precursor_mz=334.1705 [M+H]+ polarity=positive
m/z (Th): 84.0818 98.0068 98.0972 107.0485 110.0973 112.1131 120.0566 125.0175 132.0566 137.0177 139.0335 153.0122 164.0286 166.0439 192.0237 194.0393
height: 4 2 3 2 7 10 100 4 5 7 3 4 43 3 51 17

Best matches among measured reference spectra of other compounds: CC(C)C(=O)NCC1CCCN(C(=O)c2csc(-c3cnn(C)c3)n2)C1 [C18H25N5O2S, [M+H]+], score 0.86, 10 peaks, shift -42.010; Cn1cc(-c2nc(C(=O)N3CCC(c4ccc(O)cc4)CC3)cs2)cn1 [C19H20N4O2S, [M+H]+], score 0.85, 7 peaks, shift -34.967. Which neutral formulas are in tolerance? C11H26F2N3O4P (+1.0 ppm), C16H23N5OS (+2.7 ppm), C12H23N5O6 (-4.8 ppm), C9H24FN5O7 (-8.3 ppm), C12H25F2NO7 (+9.9 ppm); 34 CHNOPSFCl formulas within 10 ppm. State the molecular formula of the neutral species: C16H23N5OS. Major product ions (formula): 194.0393 C8H8N3OS+, 192.0237 C8H6N3OS+, 164.0286 C7H6N3S+, 137.0177 C6H5N2S+, 112.1131 C7H14N+. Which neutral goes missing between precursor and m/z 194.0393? C8H16N2. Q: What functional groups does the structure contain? amide; tertiary amine; piperidine; pyrazole; thiazole. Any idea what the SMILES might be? CN1CCCC(CN(C)C(=O)c2csc(-c3cnn(C)c3)n2)C1. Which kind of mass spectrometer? Bruker timsTOF Pro 2. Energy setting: 60 eV. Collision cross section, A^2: 182.9.
